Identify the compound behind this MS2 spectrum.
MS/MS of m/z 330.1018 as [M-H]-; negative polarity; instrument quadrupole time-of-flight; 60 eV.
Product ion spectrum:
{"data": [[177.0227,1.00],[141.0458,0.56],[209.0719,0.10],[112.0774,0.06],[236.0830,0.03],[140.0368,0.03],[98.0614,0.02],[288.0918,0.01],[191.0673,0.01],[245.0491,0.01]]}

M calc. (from [M-H]-): 330.1018 + 1.0073 = 331.1091 Da
Taking C17H18ClN3O2 from the 59 candidates at 10 ppm (+1.0 ppm error, RDBE 10).
How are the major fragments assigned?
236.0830 C14H10N3O-, loss of C3H7ClO
209.0719 C13H9N2O-, loss of C4H8ClNO
177.0227 C9H6ClN2-, loss of C8H11NO2
141.0458 C9H5N2-, loss of C8H12ClNO2
112.0774 C6H10NO-, loss of C11H7ClN2O
Proposed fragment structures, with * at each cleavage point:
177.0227 *Nc1cc(Cl)c2ccccc2n1
141.0458 *Nc1cc(*)c2ccccc2n1
In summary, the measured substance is CC(=O)N1CCC(C)(C(=O)Nc2cc(Cl)c3ccccc3n2)C1, of composition C17H18ClN3O2.
